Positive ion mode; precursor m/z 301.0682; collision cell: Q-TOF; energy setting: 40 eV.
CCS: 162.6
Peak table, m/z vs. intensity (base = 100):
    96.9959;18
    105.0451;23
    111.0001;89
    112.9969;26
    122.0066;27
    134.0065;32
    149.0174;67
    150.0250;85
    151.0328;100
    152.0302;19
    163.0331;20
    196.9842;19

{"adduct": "[M+H]+", "formula": "C12H16N2O3S2", "groups": "methoxy; sulfonamide; benzene ring", "smiles": "CCC(CS(=O)(=O)Nc1nsc2ccccc12)OC", "name": "N-(1,2-benzothiazol-3-yl)-2-methoxybutane-1-sulfonamide"}
